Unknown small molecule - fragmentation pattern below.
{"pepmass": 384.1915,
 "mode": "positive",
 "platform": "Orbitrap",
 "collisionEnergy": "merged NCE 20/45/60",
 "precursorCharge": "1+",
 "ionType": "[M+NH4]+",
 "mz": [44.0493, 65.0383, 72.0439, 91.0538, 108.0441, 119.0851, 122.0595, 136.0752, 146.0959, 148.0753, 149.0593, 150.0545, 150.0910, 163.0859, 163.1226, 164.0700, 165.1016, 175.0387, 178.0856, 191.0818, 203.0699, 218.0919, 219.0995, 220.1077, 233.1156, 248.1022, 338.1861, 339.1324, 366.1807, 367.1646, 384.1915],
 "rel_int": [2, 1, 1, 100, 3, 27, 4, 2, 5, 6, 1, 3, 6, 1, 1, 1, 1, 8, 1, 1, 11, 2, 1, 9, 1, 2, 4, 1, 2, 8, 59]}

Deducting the [M+NH4]+ adduct from the precursor gives 384.1915 - 18.0338 = 366.1577 Da.
At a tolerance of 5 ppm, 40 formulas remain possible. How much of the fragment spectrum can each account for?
C21H22N2O4 -0.8 ppm, 100%
C16H23ClN6O2 +1.6 ppm, 97%
C14H22N8O2S -2.6 ppm, 100%
C18H23FN2O5 -3.9 ppm, 100%
Rather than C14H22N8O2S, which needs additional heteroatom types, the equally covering C21H22N2O4 is selected (-0.8 ppm, RDBE 12).
Which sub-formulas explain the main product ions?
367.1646 C21H23N2O4+, loss of ammonia from the adduct (H3N)
203.0699 C12H11O3+, loss of C9H15N3O
175.0387 C10H7O3+, loss of C11H19N3O
119.0851 C9H11+, loss of C12H15N3O4
91.0538 C7H7+, loss of C14H19N3O4
Cleavage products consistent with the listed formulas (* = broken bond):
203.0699 *C(=O)c1c(C)oc2ccc(OCC)cc12
175.0387 *Oc1ccc2oc(C)c(C(*)=O)c2c1
It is 5-ETHOXY-2-METHYL-N-[4-(N-METHYLACETAMIDO)PHENYL]-1-BENZOFURAN-3-CARBOXAMIDE, C21H22N2O4; SMILES string CCOc1ccc2oc(C)c(C(=O)Nc3ccc(N(C)C(C)=O)cc3)c2c1.
